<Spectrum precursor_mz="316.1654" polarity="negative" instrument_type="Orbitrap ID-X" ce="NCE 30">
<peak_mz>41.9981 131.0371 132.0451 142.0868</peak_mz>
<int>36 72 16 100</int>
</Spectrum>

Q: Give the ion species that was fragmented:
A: [M-H]-
Q: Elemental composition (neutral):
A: C17H23N3O3
Q: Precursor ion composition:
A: C17H22N3O3-
Q: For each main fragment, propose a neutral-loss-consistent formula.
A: 142.0868 C7H12NO2-; 41.9981 CNO-
Q: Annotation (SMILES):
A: Cc1noc(-c2ccccc2)c1NC(=O)NC(C)(C)C(C)(C)O
Q: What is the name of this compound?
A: 3-(3-hydroxy-2,3-dimethylbutan-2-yl)-1-(3-methyl-5-phenyl-1,2-oxazol-4-yl)urea
